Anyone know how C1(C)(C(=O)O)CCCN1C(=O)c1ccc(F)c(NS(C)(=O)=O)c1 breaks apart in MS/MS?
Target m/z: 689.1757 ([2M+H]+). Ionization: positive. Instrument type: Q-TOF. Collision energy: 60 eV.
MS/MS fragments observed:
216.011 : 100; 153.034 : 10; 137.038 : 11; 128.071 : 8 <C6H10NO2+>; 84.081 : 22 <C5H10N+>
